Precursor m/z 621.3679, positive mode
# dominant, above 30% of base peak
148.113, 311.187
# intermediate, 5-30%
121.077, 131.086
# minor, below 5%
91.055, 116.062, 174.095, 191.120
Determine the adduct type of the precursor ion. [2M+H]+. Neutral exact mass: 310.1794. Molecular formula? C18H22N4O. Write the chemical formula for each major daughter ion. 311.187 C18H23N4O+, 148.113 C10H14N+, 121.077 C7H9N2+. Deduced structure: c1ccc2c(c1)CCN(C(=O)NC1CCc3cn[nH]c3C1)C2C. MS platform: Bruker timsTOF Pro 2. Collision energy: stepped 20/40/60 eV. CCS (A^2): 237.1.
